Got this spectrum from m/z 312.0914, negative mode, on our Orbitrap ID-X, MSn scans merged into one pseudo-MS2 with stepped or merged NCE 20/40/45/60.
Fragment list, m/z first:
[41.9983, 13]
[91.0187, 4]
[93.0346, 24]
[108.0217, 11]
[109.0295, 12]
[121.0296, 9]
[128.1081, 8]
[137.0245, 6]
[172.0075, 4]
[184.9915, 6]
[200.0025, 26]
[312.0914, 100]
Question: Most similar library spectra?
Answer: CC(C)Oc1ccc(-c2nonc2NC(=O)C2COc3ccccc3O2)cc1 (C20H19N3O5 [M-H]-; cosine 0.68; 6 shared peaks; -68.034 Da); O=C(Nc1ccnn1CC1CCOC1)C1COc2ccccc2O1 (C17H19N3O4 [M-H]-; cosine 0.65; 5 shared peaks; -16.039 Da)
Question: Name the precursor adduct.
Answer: [M-H]-
Question: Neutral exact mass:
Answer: 313.0984
Question: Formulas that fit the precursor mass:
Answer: C14H19NO5S (+0.9 ppm), C17H16ClN3O (+1.6 ppm), C12H21F2NO2S2 (+1.6 ppm), C8H17F5N3O2P (+2.6 ppm), C15H12FN5O2 (+3.7 ppm); 23 CHNOPSFCl formulas within 5 ppm
Question: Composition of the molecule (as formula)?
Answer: C14H19NO5S
Question: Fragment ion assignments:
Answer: 200.0025 C7H6NO4S-, 109.0295 C6H5O2-, 108.0217 C6H4O2-, 93.0346 C6H5O-, 41.9983 CNO-
Question: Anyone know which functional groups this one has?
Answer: amide, sulfonamide, benzene ring
Question: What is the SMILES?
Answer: CC(C)C(C)CC(=O)NS(=O)(=O)c1ccc2c(c1)OCO2
